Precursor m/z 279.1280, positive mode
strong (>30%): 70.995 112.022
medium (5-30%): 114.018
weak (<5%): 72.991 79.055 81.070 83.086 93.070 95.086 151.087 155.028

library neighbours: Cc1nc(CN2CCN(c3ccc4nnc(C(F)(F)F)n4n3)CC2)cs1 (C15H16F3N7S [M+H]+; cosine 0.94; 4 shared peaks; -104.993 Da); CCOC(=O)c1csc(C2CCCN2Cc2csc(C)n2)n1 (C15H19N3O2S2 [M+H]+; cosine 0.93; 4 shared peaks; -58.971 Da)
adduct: [M+H]+
formula: C13H18N4OS
precursor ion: C13H19N4OS+
fragments: 112.022 C5H6NS+; 83.086 C6H11+
smiles: C1(c2nnc(NCc3csc(C)n3)o2)CCCCC1
instrument: Bruker timsTOF Pro 2
collision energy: 40 eV
ccs: 167.9
